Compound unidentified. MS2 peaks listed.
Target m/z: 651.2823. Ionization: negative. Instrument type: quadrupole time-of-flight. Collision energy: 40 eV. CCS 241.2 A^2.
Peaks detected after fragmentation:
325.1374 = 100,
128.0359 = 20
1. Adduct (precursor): [2M-H]-
2. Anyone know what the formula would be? C16H20F2N2O3
3. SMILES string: CC(CNC(=O)N1CCC(c2cccc(F)c2F)CC1)C(=O)O
